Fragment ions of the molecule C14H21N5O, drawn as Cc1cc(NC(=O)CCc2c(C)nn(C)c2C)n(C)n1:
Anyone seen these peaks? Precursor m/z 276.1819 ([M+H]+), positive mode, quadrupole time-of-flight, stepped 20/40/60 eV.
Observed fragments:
123.092 100
112.087 81
276.182 64
97.064 12
95.061 6
165.102 5
82.065 3
137.107 2
